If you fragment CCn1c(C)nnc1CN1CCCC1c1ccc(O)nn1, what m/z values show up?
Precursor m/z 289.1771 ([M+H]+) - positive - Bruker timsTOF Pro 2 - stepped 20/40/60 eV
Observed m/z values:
BIG PEAKS: 149.072 / 178.098
MID-SIZE PEAKS: 97.041 / 134.048 / 147.056 / 289.178
SMALL PEAKS: 82.065 / 94.066 / 123.056 / 124.087 / 161.071
CCS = 167.0
